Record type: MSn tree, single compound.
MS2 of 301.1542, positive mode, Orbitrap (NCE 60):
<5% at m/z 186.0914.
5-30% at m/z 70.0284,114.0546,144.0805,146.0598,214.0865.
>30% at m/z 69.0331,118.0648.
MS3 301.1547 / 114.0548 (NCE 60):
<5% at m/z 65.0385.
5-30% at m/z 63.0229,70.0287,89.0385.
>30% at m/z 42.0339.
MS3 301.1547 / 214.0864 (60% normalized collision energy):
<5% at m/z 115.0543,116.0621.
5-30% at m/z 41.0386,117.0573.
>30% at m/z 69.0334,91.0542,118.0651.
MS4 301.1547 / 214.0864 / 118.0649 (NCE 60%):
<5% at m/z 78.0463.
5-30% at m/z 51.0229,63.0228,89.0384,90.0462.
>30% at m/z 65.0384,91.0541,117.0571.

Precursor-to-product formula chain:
C17H21N2O3+, minus C12H13NO gives C5H8NO2+
C17H21N2O3+, minus C4H9NO gives C13H12NO2+, minus C5H4O2 gives C8H8N+
adduct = [M+H]+
formula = C17H20N2O3
smiles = O=C(c1cccc2c1CCN2C(=O)C1CC1)N1CCOCC1
